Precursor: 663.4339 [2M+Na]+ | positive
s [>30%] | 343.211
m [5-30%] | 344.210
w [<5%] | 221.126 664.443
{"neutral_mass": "320.2212", "formula": "C17H28N4O2", "fragments": "343.211 C17H28N4NaO2+; 221.126 C10H18N2NaO2+", "groups": "amide, pyrazole", "smiles": "Cc1c(C(C)NC(=O)CNC(=O)CC2CCCCC2)cnn1C", "instrument": "Bruker timsTOF Pro 2", "collision_energy": "stepped 20/40/60 eV", "ccs": "262.7"}
